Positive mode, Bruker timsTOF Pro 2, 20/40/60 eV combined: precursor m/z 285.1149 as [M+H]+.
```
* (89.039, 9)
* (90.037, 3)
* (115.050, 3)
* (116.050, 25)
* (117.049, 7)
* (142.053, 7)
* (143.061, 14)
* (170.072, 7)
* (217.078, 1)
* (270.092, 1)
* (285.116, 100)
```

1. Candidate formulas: C15H13FN4O (+1.0 ppm), C15H21FS2 (+2.6 ppm), C7H20N6O2S2 (-4.5 ppm); 31 CHNOPSFCl formulas within 10 ppm
2. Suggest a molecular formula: C15H13FN4O
3. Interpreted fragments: 143.061 C9H7N2+, 142.053 C6H7FN2O+
4. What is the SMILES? CCc1ncnc(Oc2ccc(-n3cccn3)cc2)c1F
5. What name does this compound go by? 4-ethyl-5-fluoro-6-[4-(1H-pyrazol-1-yl)phenoxy]pyrimidine
